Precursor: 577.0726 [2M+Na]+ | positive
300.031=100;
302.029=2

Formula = C13H11NO4S
Fragments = 300.031 C13H11NNaO4S+
Rdbe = 9
Instrument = Bruker timsTOF Pro 2
Collision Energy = 40 eV
Ccs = 212.6
